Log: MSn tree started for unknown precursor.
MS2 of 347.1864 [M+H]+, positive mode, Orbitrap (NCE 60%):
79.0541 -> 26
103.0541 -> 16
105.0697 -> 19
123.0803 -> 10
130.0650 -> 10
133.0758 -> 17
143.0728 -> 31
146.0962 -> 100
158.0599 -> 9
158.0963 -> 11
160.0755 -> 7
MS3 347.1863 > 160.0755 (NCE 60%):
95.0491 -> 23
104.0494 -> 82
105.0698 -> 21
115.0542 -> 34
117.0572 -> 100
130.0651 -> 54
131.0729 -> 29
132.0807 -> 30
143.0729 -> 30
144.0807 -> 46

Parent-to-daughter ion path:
C21H23N4O+ -(C11H13N3)-> C10H10NO+
1. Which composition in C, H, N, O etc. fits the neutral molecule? C21H22N4O
2. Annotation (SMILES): CCc1ccc(-n2nnc(C(=O)N3CCCc4ccccc43)c2C)cc1
